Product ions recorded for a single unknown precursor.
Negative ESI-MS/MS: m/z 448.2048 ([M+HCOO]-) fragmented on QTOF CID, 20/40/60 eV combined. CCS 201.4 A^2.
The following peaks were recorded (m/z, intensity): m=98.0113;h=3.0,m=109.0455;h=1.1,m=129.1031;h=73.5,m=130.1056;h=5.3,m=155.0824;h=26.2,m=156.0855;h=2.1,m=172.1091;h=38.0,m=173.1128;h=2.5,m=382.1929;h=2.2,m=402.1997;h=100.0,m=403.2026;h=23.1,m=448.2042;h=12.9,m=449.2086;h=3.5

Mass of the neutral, [M+HCOO]- basis: 448.2048 - 44.9982 = 403.2066 Da
Mass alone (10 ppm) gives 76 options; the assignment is C22H27F2N3O2, error -1.3 ppm, RDBE 10.
Fragment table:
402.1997 C22H26F2N3O2-, loss of formic acid from the adduct (CH2O2)
172.1091 C7H14N3O2-, loss of C16H14F2O2
155.0824 C7H11N2O2-, loss of C16H17F2NO2
129.1031 C6H13N2O-, loss of C17H15F2NO3
98.0113 C3H2N2O2-, loss of C20H26F2NO2
Likely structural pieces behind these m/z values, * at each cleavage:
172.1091 *NC(=O)NC(C(N)=O)C(C)(C)C
155.0824 *C(=O)NC(C(N)=O)C(C)(C)C
129.1031 *NC(C(N)=O)C(C)(C)C
98.0113 *C(=O)NC(*)C(N)=O
The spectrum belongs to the C22H27F2N3O2 compound CC(C)(C)C(NC(=O)NC(Cc1ccccc1F)Cc1ccccc1F)C(N)=O.
